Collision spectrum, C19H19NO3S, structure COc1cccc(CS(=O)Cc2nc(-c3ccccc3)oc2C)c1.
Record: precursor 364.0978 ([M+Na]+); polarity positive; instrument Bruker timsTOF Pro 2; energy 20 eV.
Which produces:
{"ions": [[192.0214,10],[195.0662,9],[243.0325,100],[245.0283,7],[364.0983,56]]}
